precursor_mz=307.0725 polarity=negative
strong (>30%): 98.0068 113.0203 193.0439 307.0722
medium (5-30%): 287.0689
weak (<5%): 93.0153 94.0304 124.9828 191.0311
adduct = [M-H]-
neutral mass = 308.0795
candidate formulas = C15H14F2N2OS (+0.9 ppm), C16H17ClO4 (-5.7 ppm), C9H16F4N2O3S (-6.5 ppm), C11H20ClF3O2S (-8.7 ppm), C13H18ClFO5 (-9.4 ppm); 66 CHNOPSFCl formulas within 10 ppm
formula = C15H14F2N2OS
fragments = 193.0439 C9H9N2OS-; 113.0203 C6H3F2-; 98.0068 C4H4NS-
smiles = Cc1csc(C(NC(=O)c2cccc(F)c2F)C2CC2)n1
instrument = Bruker timsTOF Pro 2
collision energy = 20 eV
ccs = 170.2
